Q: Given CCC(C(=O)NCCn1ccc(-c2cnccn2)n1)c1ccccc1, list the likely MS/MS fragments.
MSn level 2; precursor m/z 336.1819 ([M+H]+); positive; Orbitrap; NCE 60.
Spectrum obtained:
moz=44.049 | RelativeIntensity=0.08; moz=72.044 | RelativeIntensity=0.04; moz=91.054 | RelativeIntensity=1.00; moz=118.041 | RelativeIntensity=0.03; moz=119.085 | RelativeIntensity=0.19; moz=147.066 | RelativeIntensity=0.09; moz=161.083 | RelativeIntensity=0.23; moz=190.122 | RelativeIntensity=0.28
